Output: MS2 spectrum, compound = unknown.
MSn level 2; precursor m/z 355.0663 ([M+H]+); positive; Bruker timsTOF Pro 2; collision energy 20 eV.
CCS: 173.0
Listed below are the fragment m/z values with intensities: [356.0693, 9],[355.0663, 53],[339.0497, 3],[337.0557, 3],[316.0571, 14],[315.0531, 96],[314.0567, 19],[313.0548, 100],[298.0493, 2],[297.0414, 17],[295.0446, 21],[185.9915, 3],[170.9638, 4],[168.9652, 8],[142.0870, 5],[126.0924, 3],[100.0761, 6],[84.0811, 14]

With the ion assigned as [M+H]+, the free molecule has mass 355.0663 - 1.0073 = 354.0590.
The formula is C15H19BrN2O3 (+3.2 ppm, RDBE 7).
Peak-by-peak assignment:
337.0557 C15H18BrN2O2+, loss of water (H2O)
313.0548 C13H18BrN2O2+, loss of ketene (C2H2O)
295.0446 C13H16BrN2O+, loss of C2H4O2
168.9652 C7H6Br+, loss of C8H14N2O3
142.0870 C7H12NO2+, loss of C8H8BrNO
126.0924 C7H12NO+, loss of C8H8BrNO2
100.0761 C5H10NO+, loss of C10H10BrNO2
84.0811 C5H10N+, loss of C10H10BrNO3; tetrahydropyridinium (piperidine type)
Here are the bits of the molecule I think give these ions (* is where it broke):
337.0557 *C1(C(=O)NCc2cccc(Br)c2)CCCN(C(C)=O)C1
313.0548 *N1CCCC(O)(C(=O)NCc2cccc(Br)c2)C1
295.0446 *N1CCCC(*)(C(=O)NCc2cccc(Br)c2)C1
168.9652 *Cc1cccc(Br)c1
Taken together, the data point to CC(=O)N1CCCC(O)(C(=O)NCc2cccc(Br)c2)C1 (C15H19BrN2O3).
